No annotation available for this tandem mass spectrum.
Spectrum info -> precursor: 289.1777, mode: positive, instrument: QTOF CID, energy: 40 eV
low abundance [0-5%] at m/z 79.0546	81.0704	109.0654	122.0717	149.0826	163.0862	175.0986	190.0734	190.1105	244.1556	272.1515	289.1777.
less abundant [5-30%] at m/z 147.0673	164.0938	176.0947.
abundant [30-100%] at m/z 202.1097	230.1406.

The [M+H]+ assignment implies a neutral mass of 289.1777 - 1.0073 = 288.1704 Da.
Candidates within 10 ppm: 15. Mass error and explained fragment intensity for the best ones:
C14H20N6O +2.0 ppm, 100%
C11H21FN6O2 -2.0 ppm, 99%
C12H25N4O2P -3.8 ppm, 93%
C13H25ClN4O -4.4 ppm, 92%
Consensus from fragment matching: C14H20N6O (+2.0 ppm error, RDBE 8).
Working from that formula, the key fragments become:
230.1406 C12H16N5+, loss of C2H5NO
202.1097 C10H12N5+, loss of C4H9NO
176.0947 C8H10N5+, loss of C6H11NO
164.0938 C7H10N5+, loss of C7H11NO
147.0673 C7H7N4+, loss of C7H14N2O
81.0704 C6H9+, loss of C8H12N6O
The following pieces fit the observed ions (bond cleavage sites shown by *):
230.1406 *C1CCCCN1c1nc(C)nc2c1cnn2C
202.1097 *CCCN(*)c1nc(C)nc2c1cnn2C
176.0947 *CN(*)c1nc(C)nc2c1cnn2C
164.0938 *N(*)c1nc(C)nc2c1cnn2C
The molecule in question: 2-(1-{1,6-dimethyl-1H-pyrazolo[3,4-d]pyrimidin-4-yl}piperidin-2-yl)acetamide (C14H20N6O), SMILES Cc1nc(N2CCCCC2CC(N)=O)c2cnn(C)c2n1.
